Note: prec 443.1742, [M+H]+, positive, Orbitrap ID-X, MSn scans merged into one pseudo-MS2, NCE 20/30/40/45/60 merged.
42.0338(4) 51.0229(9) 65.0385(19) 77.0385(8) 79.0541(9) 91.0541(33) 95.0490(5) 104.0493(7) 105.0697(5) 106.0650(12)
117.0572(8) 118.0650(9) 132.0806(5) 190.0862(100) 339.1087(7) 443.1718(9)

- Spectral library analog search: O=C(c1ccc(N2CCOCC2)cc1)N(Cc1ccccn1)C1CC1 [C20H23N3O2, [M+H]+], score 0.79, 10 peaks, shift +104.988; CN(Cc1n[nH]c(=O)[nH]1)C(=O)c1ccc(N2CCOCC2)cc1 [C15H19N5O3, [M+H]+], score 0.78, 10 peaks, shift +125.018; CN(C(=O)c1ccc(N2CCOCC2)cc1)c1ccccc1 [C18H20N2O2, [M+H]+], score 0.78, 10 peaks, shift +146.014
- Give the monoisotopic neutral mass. 442.1675
- Possible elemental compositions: C25H23ClN6 (-0.8 ppm), C22H26N4O4S (-1.3 ppm), C22H29ClF2N2OS (+2.7 ppm); 113 CHNOPSFCl formulas within 5 ppm
- Molecular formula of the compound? C22H26N4O4S
- How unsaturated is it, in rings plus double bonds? 12
- Groups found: amide; aniline nitrogen; sulfonamide; benzene ring; morpholine
- Molecular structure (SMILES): O=C(NCCN1c2ccccc2N(C2CC2)S1(=O)=O)c1ccc(N2CCOCC2)cc1
